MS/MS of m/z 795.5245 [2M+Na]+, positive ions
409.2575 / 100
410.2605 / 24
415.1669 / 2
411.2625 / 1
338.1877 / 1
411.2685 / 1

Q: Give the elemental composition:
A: C22H34N4O2
Q: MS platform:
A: Bruker timsTOF Pro 2
Q: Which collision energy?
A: 20 eV
Q: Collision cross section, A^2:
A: 283.1
